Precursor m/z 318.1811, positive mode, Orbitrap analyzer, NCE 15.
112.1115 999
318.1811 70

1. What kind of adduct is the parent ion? [M+H]+
2. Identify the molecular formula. C17H23N3O3
3. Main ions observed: 112.1115 C7H14N+
4. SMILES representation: CC1CCN(Cc2nc(-c3ccc(OC)c(OC)c3)no2)CC1
